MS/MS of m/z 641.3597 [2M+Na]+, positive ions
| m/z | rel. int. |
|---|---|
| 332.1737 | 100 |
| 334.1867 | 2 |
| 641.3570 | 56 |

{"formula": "C19H23N3O", "precursor_ion": "C38H46N6NaO2+", "fragments": "332.1737 C19H23N3NaO+", "rdbe": "10", "instrument": "Bruker timsTOF Pro 2", "collision_energy": "20 eV", "ccs": "251.4"}
